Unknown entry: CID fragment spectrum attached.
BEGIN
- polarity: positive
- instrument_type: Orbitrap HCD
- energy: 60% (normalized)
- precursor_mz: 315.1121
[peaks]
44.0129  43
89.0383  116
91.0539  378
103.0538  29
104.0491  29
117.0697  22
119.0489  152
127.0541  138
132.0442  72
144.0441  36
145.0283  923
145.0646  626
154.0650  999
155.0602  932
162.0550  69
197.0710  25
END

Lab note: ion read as [M+H]+, so M = 315.1121 - 1.0073 = 314.1048 Da.
Within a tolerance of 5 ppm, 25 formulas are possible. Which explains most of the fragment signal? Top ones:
C10H12F2N8O2 -1.0 ppm, 99%
C15H14F4N2O +1.9 ppm, 78%
C20H14N2O2 -2.2 ppm, 100%
C11H16FN6O2P -2.6 ppm, 100%
Tie-break: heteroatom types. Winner C20H14N2O2 (-2.2 ppm, RDBE 15); runner-up C11H16FN6O2P needs more element kinds.
Identify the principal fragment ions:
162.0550 C9H8NO2+, loss of C11H7N
154.0650 C11H8N+, loss of C9H7NO2
145.0283 C9H5O2+, loss of C11H10N2
132.0442 C8H6NO+, loss of C12H9NO
127.0541 C10H7+, loss of C10H8N2O2
119.0489 C8H7O+, loss of C12H8N2O
91.0539 C7H7+, loss of C13H8N2O2; benzyl/tropylium
89.0383 C7H5+, loss of C13H10N2O2
44.0129 CH2NO+, loss of C19H13NO
Suggested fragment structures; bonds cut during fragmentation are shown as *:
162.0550 *NC(=O)c1cc2ccccc2o1
154.0650 *N=Cc1cccc2ccccc12
145.0283 *C(=O)c1cc2ccccc2o1
127.0541 *c1cccc2ccccc12
Answer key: N'-(1-naphthylmethylene)-1-benzofuran-2-carbohydrazide (C20H14N2O2); SMILES O=C(NN=Cc1cccc2ccccc12)c1cc2ccccc2o1
